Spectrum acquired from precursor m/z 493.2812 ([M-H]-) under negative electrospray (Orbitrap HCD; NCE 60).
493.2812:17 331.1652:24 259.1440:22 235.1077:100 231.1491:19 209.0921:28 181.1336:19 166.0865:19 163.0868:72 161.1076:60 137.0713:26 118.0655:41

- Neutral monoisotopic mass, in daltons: 494.2893
- Candidate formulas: C28H38N4O4 (-1.7 ppm), C20H40ClFN8O3 (-2.3 ppm), C28H44ClFN2S (-2.6 ppm), C29H34N8 (-4.4 ppm); 68 CHNOPSFCl formulas within 5 ppm
- Give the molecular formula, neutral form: C28H38N4O4
- Major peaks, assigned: 235.1077 C12H15N2O3-, 163.0868 C9H11N2O-, 161.1076 C10H13N2-
- Groups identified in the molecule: ester; amide; aniline nitrogen; benzene ring; piperidine; piperazine
- Proposed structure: O=C(c1[nH]c(C)c(C(=O)OCC)c1C)N1CCC(C(C)C(=O)N2CCN(c3ccccc3)CC2)CC1
